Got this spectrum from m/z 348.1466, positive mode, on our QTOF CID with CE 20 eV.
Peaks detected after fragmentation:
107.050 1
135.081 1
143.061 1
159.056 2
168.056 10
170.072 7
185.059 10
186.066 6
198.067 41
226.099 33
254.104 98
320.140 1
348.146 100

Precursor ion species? [M+H]+
Neutral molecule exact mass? 347.1382
Which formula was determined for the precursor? C19H18N5O2+
Peak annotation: 254.104 C13H12N5O+
Which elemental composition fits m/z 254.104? C13H12N5O+
Loss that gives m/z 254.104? C6H6O
Composition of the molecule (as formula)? C19H17N5O2
Compute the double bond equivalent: 14
Functional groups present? benzene ring; pyrimidine
Top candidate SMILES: O=c1c2nnn(-c3ccccc3)c2ncn1CCCOc1ccccc1
